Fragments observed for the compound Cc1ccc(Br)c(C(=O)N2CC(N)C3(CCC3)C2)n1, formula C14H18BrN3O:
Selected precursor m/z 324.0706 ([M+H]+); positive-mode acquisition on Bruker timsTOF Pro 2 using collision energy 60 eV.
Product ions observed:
169.961|100 <C6H5BrN+>
91.042|53 <C6H5N+>
142.950|48
90.034|33 <C6H4N+>
77.039|7 <C6H5+>
81.070|7 <C6H9+>
79.054|5 <C6H7+>
80.050|4 <C5H6N+>
187.971|4
116.934|3
93.071|2 <C7H9+>
